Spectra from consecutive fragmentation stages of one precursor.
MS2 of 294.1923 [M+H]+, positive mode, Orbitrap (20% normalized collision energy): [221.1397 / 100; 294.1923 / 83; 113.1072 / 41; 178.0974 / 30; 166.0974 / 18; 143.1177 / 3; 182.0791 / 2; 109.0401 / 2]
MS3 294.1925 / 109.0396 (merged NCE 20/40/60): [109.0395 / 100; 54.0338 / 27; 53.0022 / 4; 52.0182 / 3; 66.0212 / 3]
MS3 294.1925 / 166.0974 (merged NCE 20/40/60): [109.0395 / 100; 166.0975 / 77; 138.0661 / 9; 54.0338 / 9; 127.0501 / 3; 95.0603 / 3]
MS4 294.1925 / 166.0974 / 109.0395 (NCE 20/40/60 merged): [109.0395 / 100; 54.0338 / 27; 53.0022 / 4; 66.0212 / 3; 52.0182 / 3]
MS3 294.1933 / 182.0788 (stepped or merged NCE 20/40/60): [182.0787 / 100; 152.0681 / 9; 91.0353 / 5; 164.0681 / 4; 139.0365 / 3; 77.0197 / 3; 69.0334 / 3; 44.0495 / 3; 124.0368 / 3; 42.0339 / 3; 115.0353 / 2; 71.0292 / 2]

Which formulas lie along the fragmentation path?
C14H24N5O2+, minus C9H19N3O gives C5H5N2O+
C14H24N5O2+, minus C6H12N2O gives C8H12N3O+, minus C3H7N gives C5H5N2O+
1. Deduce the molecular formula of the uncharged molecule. C14H23N5O2
2. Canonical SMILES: CCNC(=O)CN1CCCN(C(=O)c2ccnn2C)CC1
